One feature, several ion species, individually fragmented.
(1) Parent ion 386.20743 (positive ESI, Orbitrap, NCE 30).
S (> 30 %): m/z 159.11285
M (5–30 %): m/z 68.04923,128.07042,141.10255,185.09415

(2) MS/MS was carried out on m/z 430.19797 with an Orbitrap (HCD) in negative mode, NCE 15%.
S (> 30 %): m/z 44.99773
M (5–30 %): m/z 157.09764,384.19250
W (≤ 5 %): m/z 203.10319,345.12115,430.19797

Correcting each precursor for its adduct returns 385.2002 from 386.20743 as [M+H]+, 385.1998 from 430.19797 as [M+HCOO]-.
formula	C21H27N3O4
fragments	from the [M+HCOO]- precursor, 384.19250 C21H26N3O4-; 157.09764 C7H13N2O2-
smiles	CNC(=O)CC1CN(C(=O)NCCc2ccc(OC)c3ccccc23)CC1O
